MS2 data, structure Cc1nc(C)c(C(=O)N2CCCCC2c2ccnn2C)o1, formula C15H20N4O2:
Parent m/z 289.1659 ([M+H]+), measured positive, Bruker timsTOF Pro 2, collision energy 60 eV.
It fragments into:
96.0448[100]  68.0501[62]  83.0609[26]  124.0397[14]  84.0811[8]  95.0610[4]  94.0654[2]
CCS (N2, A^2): 172.1
